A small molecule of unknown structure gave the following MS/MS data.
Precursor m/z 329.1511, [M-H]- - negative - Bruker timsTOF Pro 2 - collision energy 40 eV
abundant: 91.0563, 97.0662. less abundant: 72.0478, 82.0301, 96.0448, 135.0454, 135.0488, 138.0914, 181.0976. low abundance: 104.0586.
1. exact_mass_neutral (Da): 330.1580
2. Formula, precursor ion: C18H21N2O4-
3. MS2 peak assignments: 181.0976 C9H13N2O2-, 138.0914 C8H12NO-, 97.0662 C6H9O-, 96.0448 C5H6NO-, 91.0563 C7H7-
4. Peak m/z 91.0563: C7H7-
5. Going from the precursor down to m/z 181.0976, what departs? C9H8O2
6. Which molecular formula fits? C18H22N2O4
7. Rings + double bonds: 9
8. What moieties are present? carboxylic acid, amide, benzene ring
9. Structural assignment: c1cc(CCNC(=O)C(C)Cc2c(C)noc2C)ccc1C(=O)O
10. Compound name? 4-(2-{2-[(3,5-dimethyl-1,2-oxazol-4-yl)methyl]propanamido}ethyl)benzoic acid
